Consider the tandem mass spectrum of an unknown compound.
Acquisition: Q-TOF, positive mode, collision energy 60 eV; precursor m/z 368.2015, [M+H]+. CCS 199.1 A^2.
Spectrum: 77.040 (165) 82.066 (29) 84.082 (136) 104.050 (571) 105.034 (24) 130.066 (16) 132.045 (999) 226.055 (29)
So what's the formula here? C18H29N3O3S
Structure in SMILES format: CCS(=O)(=O)NCc1ccc(C(=O)NC2CN(C(C)C)CC2C)cc1
What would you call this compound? 4-(ethanesulfonamidomethyl)-N-[4-methyl-1-(propan-2-yl)pyrrolidin-3-yl]benzamide
